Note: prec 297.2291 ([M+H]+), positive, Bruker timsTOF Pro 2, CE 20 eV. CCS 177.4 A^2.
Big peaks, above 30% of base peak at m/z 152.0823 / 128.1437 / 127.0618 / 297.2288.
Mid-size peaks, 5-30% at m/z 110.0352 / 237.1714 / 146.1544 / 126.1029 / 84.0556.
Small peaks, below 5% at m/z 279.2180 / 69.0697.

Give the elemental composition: C15H28N4O2. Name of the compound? 3-(2-hydroxy-2-propylpentyl)-1-[1-(propan-2-yl)-1H-pyrazol-5-yl]urea. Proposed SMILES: CCCC(O)(CCC)CNC(=O)Nc1ccnn1C(C)C.
